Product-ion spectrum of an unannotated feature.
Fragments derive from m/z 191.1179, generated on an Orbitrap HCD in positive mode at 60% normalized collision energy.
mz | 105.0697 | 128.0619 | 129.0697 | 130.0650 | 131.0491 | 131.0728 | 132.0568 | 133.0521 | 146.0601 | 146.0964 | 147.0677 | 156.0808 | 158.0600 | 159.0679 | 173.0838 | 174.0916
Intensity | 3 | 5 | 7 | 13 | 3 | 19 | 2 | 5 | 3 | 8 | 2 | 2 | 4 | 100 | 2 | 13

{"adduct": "[M+H]+", "formula": "C11H14N2O", "groups": "phenol, primary amine, benzene ring, indole", "smiles": "Cc1[nH]c2ccc(O)cc2c1CCN", "name": "2-Methyl-5-hydroxytryptamine"}
